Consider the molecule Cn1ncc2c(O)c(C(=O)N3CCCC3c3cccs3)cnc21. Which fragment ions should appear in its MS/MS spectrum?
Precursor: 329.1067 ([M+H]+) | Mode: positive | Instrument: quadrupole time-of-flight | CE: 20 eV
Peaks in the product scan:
137.0423 : 1.00 = C8H9S+
329.1073 : 0.79 = C16H17N4O2S+
176.0462 : 0.57 = C8H6N3O2+
193.0731 : 0.48 = C8H9N4O2+
154.0691 : 0.42 = C8H12NS+
205.0731 : 0.20 = C9H9N4O2+
311.0972 : 0.17 = C16H15N4OS+
245.1057 : 0.04
97.0111 : 0.03 = C5H5S+
111.0272 : 0.03 = C6H7S+
